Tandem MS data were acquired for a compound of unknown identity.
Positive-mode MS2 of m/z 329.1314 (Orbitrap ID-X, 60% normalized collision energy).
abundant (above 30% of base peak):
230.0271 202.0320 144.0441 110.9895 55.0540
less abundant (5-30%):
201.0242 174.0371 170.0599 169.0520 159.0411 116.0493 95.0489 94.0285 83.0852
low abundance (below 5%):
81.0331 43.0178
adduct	[M+H]+
formula	C18H20N2O2S
smiles	CC1CCN(C(=O)c2cccc(NC(=O)c3cccs3)c2)CC1
